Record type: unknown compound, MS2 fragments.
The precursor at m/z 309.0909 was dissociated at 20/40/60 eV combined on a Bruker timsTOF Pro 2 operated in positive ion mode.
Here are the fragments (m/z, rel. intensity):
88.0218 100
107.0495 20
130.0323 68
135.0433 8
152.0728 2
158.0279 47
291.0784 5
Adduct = [M+H]+
Formula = C14H16N2O4S
Smiles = CC(=O)N1CSCC1C(=O)NCc1ccc(C(=O)O)cc1
